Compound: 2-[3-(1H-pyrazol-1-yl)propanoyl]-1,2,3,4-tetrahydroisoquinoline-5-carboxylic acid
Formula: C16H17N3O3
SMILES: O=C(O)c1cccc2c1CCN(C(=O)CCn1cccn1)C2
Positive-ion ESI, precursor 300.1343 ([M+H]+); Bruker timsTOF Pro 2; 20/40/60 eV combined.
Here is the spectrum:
(115.0548,22) (C9H7+),(117.0691,25) (C9H9+),(123.0557,100) (C6H7N2O+),(160.0762,12) (C10H10NO+),(161.0591,17) (C10H9O2+),(214.0867,17) (C13H12NO2+),(232.0972,99) (C13H14NO3+),(300.1345,13) (C16H18N3O3+)
Ion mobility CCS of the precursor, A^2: 172.1
